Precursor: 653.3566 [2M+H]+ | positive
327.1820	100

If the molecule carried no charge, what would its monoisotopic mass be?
326.1743
Assigned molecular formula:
C18H22N4O2
Fragmentation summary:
327.1820 C18H23N4O2+
Instrument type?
Bruker timsTOF Pro 2
Which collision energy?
20 eV
CCS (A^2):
240.5
